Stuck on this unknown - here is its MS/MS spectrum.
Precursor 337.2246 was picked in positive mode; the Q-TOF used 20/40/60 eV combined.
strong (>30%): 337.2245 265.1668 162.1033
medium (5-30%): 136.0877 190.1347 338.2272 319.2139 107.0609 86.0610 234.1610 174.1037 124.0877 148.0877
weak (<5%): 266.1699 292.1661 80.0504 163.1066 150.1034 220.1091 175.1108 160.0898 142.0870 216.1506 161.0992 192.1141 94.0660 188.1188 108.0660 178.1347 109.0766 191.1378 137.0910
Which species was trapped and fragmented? [M+H]+. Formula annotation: C17H28N4O3. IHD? 6. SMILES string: C(=O)(COCC1CN(c2ncc(C)c(C)n2)CC(C)(C)O1)N(C)C.
